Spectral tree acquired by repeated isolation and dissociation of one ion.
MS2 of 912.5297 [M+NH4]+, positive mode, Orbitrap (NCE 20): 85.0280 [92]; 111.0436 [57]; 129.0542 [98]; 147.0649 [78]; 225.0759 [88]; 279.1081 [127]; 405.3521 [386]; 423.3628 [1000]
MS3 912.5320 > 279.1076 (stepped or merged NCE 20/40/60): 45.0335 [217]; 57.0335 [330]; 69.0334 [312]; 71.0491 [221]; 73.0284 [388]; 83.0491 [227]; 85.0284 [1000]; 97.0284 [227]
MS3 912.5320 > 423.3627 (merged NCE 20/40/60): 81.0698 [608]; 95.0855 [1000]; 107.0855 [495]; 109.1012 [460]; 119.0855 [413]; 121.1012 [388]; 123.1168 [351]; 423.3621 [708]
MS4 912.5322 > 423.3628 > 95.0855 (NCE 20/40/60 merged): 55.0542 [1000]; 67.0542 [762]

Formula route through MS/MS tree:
C47H78NO16+ -(C17H31NO15)-> C30H47O+
Question: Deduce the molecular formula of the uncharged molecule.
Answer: C47H74O16
Question: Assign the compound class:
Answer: Lipids and lipid-like molecules > Prenol lipids > Terpene glycosides
Question: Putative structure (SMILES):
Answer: CC1OC(OC2C(O)C(C(=O)O)OC(OC3CCC4(C)C(CCC5(C)C4C=CC4=C6CC(C)(C)CC(O)C6(C)CCC45C)C3(C)C)C2OC2OCC(O)C(O)C2O)C(O)C(O)C1O
